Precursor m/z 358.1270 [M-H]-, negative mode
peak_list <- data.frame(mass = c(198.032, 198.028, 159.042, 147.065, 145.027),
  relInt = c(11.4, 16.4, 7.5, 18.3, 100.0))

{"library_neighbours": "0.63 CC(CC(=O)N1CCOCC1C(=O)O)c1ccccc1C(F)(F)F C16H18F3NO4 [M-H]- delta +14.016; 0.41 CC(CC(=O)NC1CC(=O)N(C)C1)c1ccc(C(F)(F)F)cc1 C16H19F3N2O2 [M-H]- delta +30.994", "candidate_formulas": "C17H20F3NO4 (-0.5 ppm), C12H18FN7O5 (-3.0 ppm), C14H24ClF2NO5 (+8.8 ppm), C18H18F5NO (+9.5 ppm); 74 CHNOPSFCl formulas within 10 ppm", "formula": "C17H20F3NO4", "smiles": "FC(F)(F)c1ccccc1C(C)CC(=O)N1CCOC(CC(=O)O)C1", "instrument": "Bruker timsTOF Pro 2", "collision_energy": "60 eV", "ccs": "187.1"}
